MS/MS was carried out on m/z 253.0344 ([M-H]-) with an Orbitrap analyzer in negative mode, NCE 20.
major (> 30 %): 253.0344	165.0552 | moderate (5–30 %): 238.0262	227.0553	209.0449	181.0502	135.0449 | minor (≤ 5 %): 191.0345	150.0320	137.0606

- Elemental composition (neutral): C11H10O7
- What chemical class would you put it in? Benzoic acids and derivatives
- Assigned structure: COc1c(C)c(O)c(C(=O)O)c2c1C(=O)OC2O
- Proposed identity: (+/-)-strobide B
- Organism(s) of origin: Coccomyces strobi
